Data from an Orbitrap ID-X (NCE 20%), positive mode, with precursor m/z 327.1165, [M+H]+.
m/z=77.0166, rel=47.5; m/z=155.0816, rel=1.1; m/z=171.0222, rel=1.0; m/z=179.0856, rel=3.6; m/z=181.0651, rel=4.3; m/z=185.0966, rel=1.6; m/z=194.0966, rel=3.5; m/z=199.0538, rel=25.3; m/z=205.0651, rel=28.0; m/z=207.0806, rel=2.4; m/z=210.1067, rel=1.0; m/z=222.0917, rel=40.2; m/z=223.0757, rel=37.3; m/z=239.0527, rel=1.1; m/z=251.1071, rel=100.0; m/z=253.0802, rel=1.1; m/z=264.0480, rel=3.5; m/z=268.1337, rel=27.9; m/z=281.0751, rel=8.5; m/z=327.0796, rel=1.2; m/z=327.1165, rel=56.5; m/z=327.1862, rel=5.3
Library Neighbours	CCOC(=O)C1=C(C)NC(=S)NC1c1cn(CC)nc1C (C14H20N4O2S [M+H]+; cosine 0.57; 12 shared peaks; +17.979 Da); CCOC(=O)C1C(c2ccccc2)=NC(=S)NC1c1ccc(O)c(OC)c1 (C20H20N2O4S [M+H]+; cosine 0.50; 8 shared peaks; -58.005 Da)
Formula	C18H18N2O2S
Rdbe	11
Groups	ester; benzene ring
Smiles	c1cc2ccccc2cc1C1NC(=S)NC(C)=C1C(=O)OCC
